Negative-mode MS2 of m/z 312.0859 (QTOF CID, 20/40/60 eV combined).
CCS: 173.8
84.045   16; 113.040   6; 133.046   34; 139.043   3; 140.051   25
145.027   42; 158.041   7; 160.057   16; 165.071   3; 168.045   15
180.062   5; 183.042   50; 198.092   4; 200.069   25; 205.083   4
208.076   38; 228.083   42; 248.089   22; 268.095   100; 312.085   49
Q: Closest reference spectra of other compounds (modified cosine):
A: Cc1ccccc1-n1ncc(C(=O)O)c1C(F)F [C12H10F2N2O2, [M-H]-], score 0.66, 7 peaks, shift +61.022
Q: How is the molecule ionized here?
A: [M-H]-
Q: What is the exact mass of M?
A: 313.0926
Q: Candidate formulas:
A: C15H14F3NO3 (+1.9 ppm), C9H17ClFN5O4 (-6.8 ppm), C13H14ClF2N5 (+8.3 ppm); 53 CHNOPSFCl formulas within 10 ppm
Q: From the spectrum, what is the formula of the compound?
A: C15H14F3NO3
Q: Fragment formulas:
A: 268.095 C14H13F3NO-, 228.083 C14H11FNO-, 208.076 C14H10NO-, 183.042 C10H6F3-, 145.027 C7H4F3-
Q: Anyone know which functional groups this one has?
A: carboxylic acid; amide; benzene ring; trifluoromethyl
Q: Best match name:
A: 1-({2-[2-(trifluoromethyl)phenyl]cyclopropyl}carbamoyl)cyclopropane-1-carboxylic acid
Q: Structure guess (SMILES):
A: FC(F)(F)c1ccccc1C1CC1NC(=O)C1(C(=O)O)CC1
